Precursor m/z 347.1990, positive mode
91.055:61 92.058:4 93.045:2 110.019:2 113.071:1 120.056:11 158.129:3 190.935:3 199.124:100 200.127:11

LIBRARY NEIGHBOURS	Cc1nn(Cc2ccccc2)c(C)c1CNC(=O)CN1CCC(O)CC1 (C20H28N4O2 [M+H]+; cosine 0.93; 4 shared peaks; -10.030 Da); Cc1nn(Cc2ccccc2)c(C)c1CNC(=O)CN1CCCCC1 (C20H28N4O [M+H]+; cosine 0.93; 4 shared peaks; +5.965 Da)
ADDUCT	[M+H]+
NEUTRAL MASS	346.1906
FORMULA	C20H22N6
RDBE	13
SMILES	Cc1nn(Cc2ccccc2)c(C)c1CNCc1nnc2ccccn12
INSTRUMENT	Bruker timsTOF Pro 2
COLLISION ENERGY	20/40/60 eV combined
CCS	171.2
